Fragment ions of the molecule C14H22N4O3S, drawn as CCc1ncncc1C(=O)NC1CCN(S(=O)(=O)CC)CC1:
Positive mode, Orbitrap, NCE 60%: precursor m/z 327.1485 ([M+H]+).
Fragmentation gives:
{135.0549|1.00(C7H7N2O+)  107.0600|0.51(C6H7N2+)  80.0491|0.46(C5H6N+)  84.0804|0.25(C5H10N+)  108.0441|0.25(C6H6NO+)  53.0384|0.16(C4H5+)  53.0020|0.13(C3HO+)  82.0648|0.10(C5H8N+)  79.0288|0.06(C4H3N2+)  56.0493|0.05(C3H6N+)  122.0268|0.04(C3H8NO2S+)  70.0648|0.03(C4H8N+)}
